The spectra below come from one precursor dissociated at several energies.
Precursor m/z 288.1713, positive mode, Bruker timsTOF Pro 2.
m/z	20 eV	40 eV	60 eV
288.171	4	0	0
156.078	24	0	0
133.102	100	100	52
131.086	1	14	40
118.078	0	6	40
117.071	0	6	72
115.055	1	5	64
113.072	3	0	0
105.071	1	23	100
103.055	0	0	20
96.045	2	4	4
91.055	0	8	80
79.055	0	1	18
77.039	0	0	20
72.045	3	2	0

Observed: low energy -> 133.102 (C10H13+) base peak; high energy -> 105.071 (C8H9+) base peak.
{"adduct": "[M+H]+", "fragments": "156.078 C6H10N3O2+; 133.102 C10H13+; 131.086 C10H11+; 118.078 C9H10+; 117.071 C9H9+; 115.055 C9H7+; 105.071 C8H9+; 103.055 C8H7+", "formula": "C16H21N3O2", "smiles": "Cc1cc(C)cc(C(C)NC(=O)NCc2cc(C)no2)c1"}
